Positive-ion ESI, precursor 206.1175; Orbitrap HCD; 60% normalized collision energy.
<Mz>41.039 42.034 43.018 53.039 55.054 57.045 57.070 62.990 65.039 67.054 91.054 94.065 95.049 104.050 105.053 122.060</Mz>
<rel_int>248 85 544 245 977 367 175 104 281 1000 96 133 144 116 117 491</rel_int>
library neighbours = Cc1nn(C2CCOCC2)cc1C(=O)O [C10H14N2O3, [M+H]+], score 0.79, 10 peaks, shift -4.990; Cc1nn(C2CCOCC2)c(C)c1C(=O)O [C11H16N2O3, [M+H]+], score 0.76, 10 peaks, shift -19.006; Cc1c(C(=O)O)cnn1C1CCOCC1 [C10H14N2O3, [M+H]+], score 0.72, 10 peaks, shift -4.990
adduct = [M+H-H2O]+
formula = C12H17NO3
fragments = 122.060 C7H8NO+; 67.054 C5H7+; 65.039 C5H5+; 57.070 C4H9+; 55.054 C4H7+; 53.039 C4H5+; 43.018 C2H3O+; 41.039 C3H5+
